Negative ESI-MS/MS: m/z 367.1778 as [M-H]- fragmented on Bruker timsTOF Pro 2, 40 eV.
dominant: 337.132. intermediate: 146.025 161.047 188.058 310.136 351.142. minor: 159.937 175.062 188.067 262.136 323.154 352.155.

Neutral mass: 368.1848
Formula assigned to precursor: C20H23N4O3-
Formula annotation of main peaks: 352.155 C19H20N4O3-, 337.132 C18H17N4O3-, 323.154 C18H19N4O2-, 188.058 C10H8N2O2-
Fragment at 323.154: C18H19N4O2-
Can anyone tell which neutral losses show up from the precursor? CH3 (a methyl radical) to 352.155
Chemical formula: C20H24N4O3
What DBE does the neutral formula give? 11
What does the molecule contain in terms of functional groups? amide; methoxy; benzene ring; indole; piperidine; pyrazole
Which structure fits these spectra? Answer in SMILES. [nH]1c(C(=O)N2CCC(c3cc(C)n[nH]3)CC2)cc2cc(OC)c(OC)cc12
